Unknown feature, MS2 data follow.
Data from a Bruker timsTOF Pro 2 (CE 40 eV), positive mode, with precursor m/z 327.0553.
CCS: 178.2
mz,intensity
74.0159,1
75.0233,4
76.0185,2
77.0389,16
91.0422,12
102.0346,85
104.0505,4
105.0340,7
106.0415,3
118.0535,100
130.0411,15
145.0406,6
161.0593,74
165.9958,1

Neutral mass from [M+H]+: 327.0553 - 1.0073 = 326.0480 Da.
Formula: C15H10N4O3S, +2.0 ppm, RDBE 13 (one of 104 candidates at 10 ppm).
Formulas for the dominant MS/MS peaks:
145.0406 C8H5N2O+, loss of C7H6N2O2S
130.0411 C7H4N3+, loss of C8H7NO3S
118.0535 C7H6N2+, loss of C8H5N2O3S
104.0505 C7H6N+, loss of C8H5N3O3S
102.0346 C7H4N+, loss of C8H7N3O3S
77.0389 C6H5+, loss of C9H6N4O3S; phenyl
75.0233 C6H3+, loss of C9H8N4O3S
Annotation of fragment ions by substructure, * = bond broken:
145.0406 *c1nnc(-c2ccccc2)o1
104.0505 *c1cccc(C#N)c1
102.0346 *c1cccc(C#N)c1
77.0389 *c1ccccc1
Note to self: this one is N#Cc1cccc(S(=O)(=O)Nc2nnc(-c3ccccc3)o2)c1, C15H10N4O3S.
